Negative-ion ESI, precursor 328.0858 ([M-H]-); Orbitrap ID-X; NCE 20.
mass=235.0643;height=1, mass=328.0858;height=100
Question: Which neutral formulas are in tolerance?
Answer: C17H16ClN3O2 (-0.1 ppm), C10H15F4N5OS (-0.8 ppm), C11H20FNO7S (-4.2 ppm); 28 CHNOPSFCl formulas within 5 ppm
Question: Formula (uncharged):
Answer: C17H16ClN3O2
Question: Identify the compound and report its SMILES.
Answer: CCCCC(=O)Nc1ccc(-c2nc3ncccc3o2)c(Cl)c1
